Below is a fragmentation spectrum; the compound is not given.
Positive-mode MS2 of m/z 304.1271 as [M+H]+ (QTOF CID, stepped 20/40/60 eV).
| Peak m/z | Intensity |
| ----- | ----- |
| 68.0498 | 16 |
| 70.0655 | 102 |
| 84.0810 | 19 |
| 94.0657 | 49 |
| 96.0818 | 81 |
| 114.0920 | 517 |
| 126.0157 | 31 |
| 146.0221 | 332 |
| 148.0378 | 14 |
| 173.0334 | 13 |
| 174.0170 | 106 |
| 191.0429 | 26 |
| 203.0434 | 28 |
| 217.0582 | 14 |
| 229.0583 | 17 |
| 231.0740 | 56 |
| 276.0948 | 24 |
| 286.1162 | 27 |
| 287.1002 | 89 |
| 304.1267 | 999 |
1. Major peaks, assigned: 287.1002 C13H14F3N2O2+, 231.0740 C10H10F3N2O+, 174.0170 C7H3F3NO+, 146.0221 C6H3F3N+, 114.0920 C6H12NO+, 96.0818 C6H10N+, 70.0655 C4H8N+
2. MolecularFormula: C13H16F3N3O2
3. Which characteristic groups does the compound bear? amide, secondary amine, pyridine, trifluoromethyl
4. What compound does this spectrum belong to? N-[(1,4-oxazepan-2-yl)methyl]-3-(trifluoromethyl)pyridine-2-carboxamide
5. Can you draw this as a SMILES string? O=C(NCC1CNCCCO1)c1ncccc1C(F)(F)F
